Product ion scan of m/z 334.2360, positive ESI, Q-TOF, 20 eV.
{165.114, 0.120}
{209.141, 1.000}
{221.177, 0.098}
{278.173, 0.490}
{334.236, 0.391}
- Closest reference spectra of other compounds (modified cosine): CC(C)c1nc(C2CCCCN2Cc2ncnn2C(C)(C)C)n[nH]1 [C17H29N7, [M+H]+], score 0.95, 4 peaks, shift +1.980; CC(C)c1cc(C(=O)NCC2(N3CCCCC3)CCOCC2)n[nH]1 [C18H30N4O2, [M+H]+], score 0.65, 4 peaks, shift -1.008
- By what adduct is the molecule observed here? [M+H]+
- Candidate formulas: C14H32N5O2P (-1.9 ppm), C16H27N7O (+3.0 ppm), C20H31NO3 (-5.0 ppm), C21H29F2N (+5.8 ppm), C15H31N3O5 (+7.1 ppm); 14 CHNOPSFCl formulas within 10 ppm
- Empirical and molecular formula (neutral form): C16H27N7O
- Name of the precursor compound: 1-[(1-tert-butyl-1H-1,2,4-triazol-5-yl)methyl]-2-[3-(methoxymethyl)-1H-1,2,4-triazol-5-yl]piperidine
- Putative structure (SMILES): COCc1n[nH]c(C2CCCCN2Cc2ncnn2C(C)(C)C)n1
